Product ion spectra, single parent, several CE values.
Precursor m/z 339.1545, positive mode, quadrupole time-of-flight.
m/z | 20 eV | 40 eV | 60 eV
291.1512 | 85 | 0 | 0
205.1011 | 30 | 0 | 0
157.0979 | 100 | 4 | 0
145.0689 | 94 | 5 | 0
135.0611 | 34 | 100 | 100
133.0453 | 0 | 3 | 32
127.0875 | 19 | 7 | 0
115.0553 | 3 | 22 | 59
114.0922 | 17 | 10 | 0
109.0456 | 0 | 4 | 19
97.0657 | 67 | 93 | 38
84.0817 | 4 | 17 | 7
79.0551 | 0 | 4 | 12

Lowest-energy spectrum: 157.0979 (C7H13N2O2+) on top. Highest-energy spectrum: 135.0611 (C9H8F+) on top.
adduct	[M+H]+
fragments	291.1512 C16H20FN2O2+; 157.0979 C7H13N2O2+; 145.0689 C7H13OS+; 135.0611 C9H8F+; 133.0453 C9H6F+; 127.0875 C6H11N2O+; 114.0922 C6H12NO+; 109.0456 C7H6F+
formula	C17H23FN2O2S
smiles	N(CC1(SC)CCOCC1)C(=O)NC1CCc2ccc(F)cc21
